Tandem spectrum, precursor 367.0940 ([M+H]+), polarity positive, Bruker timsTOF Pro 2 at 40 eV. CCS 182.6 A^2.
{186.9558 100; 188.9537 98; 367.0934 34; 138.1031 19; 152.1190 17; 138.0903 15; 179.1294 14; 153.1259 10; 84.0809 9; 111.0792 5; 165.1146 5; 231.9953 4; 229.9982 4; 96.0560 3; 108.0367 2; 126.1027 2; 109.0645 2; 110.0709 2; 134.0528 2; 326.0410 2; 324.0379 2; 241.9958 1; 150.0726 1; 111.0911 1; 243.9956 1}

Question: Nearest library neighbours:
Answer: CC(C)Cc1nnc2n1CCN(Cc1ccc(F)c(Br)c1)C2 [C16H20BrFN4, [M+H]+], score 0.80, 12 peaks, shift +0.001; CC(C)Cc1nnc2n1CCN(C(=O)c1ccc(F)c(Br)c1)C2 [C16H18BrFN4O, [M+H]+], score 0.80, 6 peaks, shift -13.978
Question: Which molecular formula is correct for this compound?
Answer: C16H20BrFN4
Question: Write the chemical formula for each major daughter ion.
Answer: 186.9558 C7H5BrF+; 179.1294 C9H15N4+; 152.1190 C8H14N3+; 138.1031 C7H12N3+; 138.0903 C6H10N4+
Question: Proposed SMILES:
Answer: c12nnc(CC(C)C)n1CCN(Cc1ccc(Br)c(F)c1)C2
